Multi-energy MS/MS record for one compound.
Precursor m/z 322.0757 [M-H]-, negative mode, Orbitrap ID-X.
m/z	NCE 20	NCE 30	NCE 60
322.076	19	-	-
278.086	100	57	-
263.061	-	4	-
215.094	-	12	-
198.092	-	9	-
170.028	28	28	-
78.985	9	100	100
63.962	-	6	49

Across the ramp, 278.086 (C14H16NO3S-) is the base peak at the low end and 78.985 (CH3O2S-) at the high end.
fragments	278.086 C14H16NO3S-, 170.028 C7H8NO2S-, 78.985 CH3O2S-, 63.962 O2S-
formula	C15H17NO5S
smiles	CS(=O)(=O)c1cc(NC(=O)CC2C=CCC2)cc(C(=O)O)c1
